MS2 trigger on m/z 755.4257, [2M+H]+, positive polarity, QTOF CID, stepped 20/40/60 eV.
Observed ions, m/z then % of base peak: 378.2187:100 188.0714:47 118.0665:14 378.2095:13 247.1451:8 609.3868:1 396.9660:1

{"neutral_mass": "377.2103", "formula": "C23H27N3O2", "fragments": "378.2187 C23H28N3O2+; 247.1451 C14H19N2O2+; 188.0714 C11H10NO2+; 118.0665 C8H8N+", "smiles": "c1(C(=O)N(C(C)C)C2CCCc3cccnc32)ccc2c(c1)CCN2C(C)=O"}
